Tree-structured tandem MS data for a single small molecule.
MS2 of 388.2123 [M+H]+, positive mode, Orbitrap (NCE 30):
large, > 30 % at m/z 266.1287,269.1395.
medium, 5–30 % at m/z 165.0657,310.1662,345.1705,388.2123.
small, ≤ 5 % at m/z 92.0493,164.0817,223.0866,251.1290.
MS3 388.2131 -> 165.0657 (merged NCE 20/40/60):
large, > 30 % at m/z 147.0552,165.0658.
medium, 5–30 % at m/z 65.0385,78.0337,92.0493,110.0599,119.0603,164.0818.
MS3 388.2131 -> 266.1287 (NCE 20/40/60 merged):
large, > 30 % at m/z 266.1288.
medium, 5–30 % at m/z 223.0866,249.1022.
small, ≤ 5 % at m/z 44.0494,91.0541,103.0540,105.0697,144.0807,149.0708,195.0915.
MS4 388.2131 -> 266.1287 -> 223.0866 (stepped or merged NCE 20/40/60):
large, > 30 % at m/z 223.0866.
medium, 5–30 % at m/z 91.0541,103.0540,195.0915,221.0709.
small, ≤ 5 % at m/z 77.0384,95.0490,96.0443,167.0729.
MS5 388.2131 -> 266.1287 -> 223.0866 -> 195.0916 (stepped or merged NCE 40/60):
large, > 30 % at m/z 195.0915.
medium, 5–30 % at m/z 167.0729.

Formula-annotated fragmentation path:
C23H26N5O+ -(C7H10N2)-> C16H16N3O+ -(C2H5N)-> C14H11N2O+ -(CO)-> C13H11N2+
Formula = C23H25N5O
Smiles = O=C(NCCc1cccnc1)c1cccnc1N1CCNC(c2ccccc2)C1
Name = 2-(3-PHENYLPIPERAZIN-1-YL)-N-[2-(PYRIDIN-3-YL)ETHYL]PYRIDINE-3-CARBOXAMIDE
